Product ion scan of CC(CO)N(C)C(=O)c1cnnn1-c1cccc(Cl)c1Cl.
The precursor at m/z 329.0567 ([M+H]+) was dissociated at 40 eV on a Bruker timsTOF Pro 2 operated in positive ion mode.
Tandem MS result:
strong (>30%): 151.019 213.994 [C8H6Cl2N3+]
medium (5-30%): 72.081 [C4H10N+] 88.076 [C4H10NO+] 116.070 [C5H10NO2+] 144.961 [C6H3Cl2+] 145.969 [C6H4Cl2+] 158.977 171.971
weak (<5%): 150.011 329.056 [C13H15Cl2N4O2+]
